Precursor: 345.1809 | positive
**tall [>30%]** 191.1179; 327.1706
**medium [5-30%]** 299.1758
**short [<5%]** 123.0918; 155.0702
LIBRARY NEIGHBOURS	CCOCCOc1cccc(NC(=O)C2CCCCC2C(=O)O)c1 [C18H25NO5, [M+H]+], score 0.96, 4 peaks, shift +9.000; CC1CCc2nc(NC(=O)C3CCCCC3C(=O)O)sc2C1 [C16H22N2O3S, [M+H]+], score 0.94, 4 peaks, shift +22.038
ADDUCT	[M+H]+
FORMULA	C19H24N2O4
PRECURSOR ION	C19H25N2O4+
FRAGMENTS	327.1706 C19H23N2O3+, 299.1758 C18H23N2O2+, 191.1179 C11H15N2O+
NEUTRAL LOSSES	H2O (water) to 327.1706, CH2O2 (formic acid (or H2O + CO)) to 299.1758
NAME	2-[({3-[(cyclopropylcarbonyl)amino]-2-methylphenyl}amino)carbonyl]cyclohexanecarboxylic acid
SMILES	Cc1c(NC(=O)C2CC2)cccc1NC(=O)C1CCCCC1C(=O)O
INSTRUMENT	Orbitrap ID-X
COLLISION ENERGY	20% (normalized)
